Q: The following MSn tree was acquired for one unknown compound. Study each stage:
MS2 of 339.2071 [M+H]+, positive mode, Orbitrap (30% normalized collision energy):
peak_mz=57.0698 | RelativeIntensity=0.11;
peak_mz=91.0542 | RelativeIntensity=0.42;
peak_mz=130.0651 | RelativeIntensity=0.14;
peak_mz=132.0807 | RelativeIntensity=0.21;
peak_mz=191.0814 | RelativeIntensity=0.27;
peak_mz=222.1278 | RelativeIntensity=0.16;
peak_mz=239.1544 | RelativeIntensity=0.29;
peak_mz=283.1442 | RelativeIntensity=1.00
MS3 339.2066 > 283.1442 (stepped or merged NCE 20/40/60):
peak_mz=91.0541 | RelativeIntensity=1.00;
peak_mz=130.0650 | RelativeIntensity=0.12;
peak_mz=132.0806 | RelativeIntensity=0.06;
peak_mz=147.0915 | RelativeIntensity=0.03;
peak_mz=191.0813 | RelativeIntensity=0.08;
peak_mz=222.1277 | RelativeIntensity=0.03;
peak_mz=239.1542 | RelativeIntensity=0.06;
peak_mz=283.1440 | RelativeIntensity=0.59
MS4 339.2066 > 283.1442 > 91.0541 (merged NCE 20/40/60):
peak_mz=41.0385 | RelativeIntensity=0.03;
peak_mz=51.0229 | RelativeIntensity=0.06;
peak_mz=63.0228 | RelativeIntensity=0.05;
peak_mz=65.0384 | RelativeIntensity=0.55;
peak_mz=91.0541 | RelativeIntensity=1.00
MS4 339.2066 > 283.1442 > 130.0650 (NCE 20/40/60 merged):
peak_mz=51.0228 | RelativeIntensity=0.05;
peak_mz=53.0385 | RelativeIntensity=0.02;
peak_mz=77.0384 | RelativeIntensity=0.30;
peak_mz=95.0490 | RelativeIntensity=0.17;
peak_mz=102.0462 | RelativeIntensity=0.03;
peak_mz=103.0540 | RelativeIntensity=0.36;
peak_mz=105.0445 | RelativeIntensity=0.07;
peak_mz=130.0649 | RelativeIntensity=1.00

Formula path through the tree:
C21H27N2O2+ -(C4H8)-> C17H19N2O2+ -(C10H12N2O2)-> C7H7+
C21H27N2O2+ -(C4H8)-> C17H19N2O2+ -(C8H11NO2)-> C9H8N+
Question: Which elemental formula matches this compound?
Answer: C21H26N2O2
Question: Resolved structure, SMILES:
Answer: CC(C)(C)OC(=O)NCc1cccc2c1CN(Cc1ccccc1)C2
Question: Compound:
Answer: N-BOC-(2-Benzylisoindolin-4-yl)methanamine
